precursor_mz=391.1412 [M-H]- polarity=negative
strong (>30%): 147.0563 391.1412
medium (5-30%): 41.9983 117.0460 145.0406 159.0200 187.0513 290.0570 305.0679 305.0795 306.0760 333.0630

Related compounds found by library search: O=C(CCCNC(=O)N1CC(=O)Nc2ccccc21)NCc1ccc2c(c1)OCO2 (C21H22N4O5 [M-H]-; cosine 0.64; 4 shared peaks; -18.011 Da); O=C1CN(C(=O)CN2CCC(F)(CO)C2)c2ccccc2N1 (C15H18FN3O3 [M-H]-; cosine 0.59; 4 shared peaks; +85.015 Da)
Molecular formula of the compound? C21H20N4O4
Interpreted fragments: 333.0630 C17H9N4O4-; 187.0513 C10H7N2O2-; 41.9983 CNO-
The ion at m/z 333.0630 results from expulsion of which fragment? C4H10
Which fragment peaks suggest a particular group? 41.9983 = cyanate
Best-matching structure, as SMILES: CC(=O)Nc1cccc(-c2nc(-c3ccc4c(c3)oc(=O)n4C(C)C)no2)c1C
Q: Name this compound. N-(2-METHYL-3-{3-[2-OXO-3-(PROPAN-2-YL)-2,3-DIHYDRO-1,3-BENZOXAZOL-6-YL]-1,2,4-OXADIAZOL-5-YL}PHENYL)ACETAMIDE
Instrument: Orbitrap ID-X, MSn scans merged into one pseudo-MS2
CE: stepped or merged NCE 20/40/45/60
